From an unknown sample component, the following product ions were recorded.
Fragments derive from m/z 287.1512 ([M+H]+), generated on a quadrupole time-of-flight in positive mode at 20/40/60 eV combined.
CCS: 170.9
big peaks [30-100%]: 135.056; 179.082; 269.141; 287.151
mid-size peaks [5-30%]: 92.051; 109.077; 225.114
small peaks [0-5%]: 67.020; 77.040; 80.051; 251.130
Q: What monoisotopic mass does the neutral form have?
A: 286.1430
Q: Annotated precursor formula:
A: C15H19N4O2+
Q: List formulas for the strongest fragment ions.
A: 269.141 C15H17N4O+, 179.082 C9H11N2O2+, 135.056 C7H7N2O+, 109.077 C6H9N2+, 92.051 C6H6N+
Q: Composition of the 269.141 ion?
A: C15H17N4O+
Q: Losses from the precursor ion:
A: H2O (water) to 269.141
Q: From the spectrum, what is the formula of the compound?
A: C15H18N4O2
Q: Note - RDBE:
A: 9
Q: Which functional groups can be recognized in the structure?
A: amide, pyridine, pyrazole
Q: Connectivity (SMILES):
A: CC1Cc2c(C(=O)NCc3ccccn3)n[nH]c2C(C)O1
